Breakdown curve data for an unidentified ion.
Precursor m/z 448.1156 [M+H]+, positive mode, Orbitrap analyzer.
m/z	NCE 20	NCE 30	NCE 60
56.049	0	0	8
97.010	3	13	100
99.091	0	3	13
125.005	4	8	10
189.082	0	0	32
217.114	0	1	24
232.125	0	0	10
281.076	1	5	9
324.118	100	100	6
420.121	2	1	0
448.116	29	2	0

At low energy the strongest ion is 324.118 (C15H19FN3O2S+), but at high energy 97.010 (C5H5S+) outgrows it.
fragments: 324.118 C15H19FN3O2S+, 217.114 C13H14FN2+, 189.082 C11H10FN2+, 99.091 C5H11N2+, 97.010 C5H5S+
formula: C21H22FN3O3S2
smiles: CC1=C(c2ccc(F)cc2)S(=O)(=O)N=C1N1CCCN(C(=O)Cc2ccsc2)CC1
name: 1-{4-[5-(4-FLUOROPHENYL)-4-METHYL-1,1-DIOXIDO-3-ISOTHIAZOLYL]-1,4-DIAZEPAN-1-YL}-2-(3-THIENYL)ETHANONE
